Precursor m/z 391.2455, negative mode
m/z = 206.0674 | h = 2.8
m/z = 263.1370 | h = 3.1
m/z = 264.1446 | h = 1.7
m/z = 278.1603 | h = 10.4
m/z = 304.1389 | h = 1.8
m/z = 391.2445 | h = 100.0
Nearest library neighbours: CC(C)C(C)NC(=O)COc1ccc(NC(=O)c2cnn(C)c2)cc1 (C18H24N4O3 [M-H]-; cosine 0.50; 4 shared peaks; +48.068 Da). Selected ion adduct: [M-H]-. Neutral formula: C19H32N6O3. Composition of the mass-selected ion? C19H31N6O3-. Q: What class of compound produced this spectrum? Imidazopyrimidines / Purines and purine derivatives. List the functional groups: amide, imidazole, pyrimidine. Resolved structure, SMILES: CC(C)CCNC(=O)Cn1c(NCCC(C)C)nc2c1c(=O)n(C)c(=O)n2C. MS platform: Orbitrap ID-X. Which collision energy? NCE 20.
